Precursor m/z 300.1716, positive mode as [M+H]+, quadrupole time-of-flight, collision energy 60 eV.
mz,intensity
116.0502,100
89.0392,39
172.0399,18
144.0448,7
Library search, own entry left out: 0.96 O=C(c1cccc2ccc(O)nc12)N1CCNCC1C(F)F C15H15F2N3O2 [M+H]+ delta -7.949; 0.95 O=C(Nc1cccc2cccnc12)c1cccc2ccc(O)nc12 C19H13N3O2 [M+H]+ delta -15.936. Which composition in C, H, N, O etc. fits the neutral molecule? C17H21N3O2. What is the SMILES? C1C(C)N(C)C(C)CN1C(=O)c1cccc2ccc(O)nc12.
